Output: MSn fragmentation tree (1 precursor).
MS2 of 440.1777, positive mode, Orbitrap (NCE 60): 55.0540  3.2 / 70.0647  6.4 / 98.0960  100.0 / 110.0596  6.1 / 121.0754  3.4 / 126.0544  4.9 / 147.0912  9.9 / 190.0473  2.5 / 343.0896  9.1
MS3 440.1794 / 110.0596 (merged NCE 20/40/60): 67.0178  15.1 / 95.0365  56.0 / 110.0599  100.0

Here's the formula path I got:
C21H25F3N3O4+, minus C15H17F3N2O3 gives C6H8NO+
- What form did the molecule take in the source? [M+H]+
- Anyone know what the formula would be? C21H24F3N3O4
- Which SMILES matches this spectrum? COc1cn(CC(=O)Nc2ccc(OC(F)(F)F)cc2)c(CN2CCCCC2)cc1=O
